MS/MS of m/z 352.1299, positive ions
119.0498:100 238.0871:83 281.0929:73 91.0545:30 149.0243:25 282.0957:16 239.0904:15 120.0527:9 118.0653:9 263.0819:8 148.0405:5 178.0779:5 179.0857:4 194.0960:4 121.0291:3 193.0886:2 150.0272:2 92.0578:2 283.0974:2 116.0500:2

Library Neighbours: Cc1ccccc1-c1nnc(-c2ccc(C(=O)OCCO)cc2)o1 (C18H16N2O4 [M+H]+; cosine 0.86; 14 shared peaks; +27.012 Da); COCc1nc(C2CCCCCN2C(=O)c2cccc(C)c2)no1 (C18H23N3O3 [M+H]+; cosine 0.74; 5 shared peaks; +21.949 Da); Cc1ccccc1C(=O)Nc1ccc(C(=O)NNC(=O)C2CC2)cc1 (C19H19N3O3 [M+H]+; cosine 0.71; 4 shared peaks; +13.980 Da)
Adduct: [M+H]+
Candidate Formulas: C19H23ClFNS (+0.7 ppm), C9H21ClF3N7S (+1.8 ppm), C19H17N3O4 (+2.0 ppm), C19H20ClF2NO (+7.0 ppm); 76 CHNOPSFCl formulas within 10 ppm
Formula: C19H17N3O4
Smiles: Cc1ccccc1-c1nnc(-c2ccc(C(=O)OC(C)C(N)=O)cc2)o1
Instrument: Bruker timsTOF Pro 2
Collision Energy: 40 eV
Ccs: 192.7
